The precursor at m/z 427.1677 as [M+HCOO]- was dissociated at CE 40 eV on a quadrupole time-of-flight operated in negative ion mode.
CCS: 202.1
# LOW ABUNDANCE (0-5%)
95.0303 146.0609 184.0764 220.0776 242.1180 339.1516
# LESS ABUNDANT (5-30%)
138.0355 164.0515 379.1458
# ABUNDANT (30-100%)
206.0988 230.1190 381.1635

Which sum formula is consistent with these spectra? C22H23FN2O3
Substructures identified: amide; benzene ring; piperidine; aryl fluoride
Resolved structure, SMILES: O=C(NCc1ccc2c(c1)COC2)C1CCCN(C(=O)c2ccc(F)cc2)C1
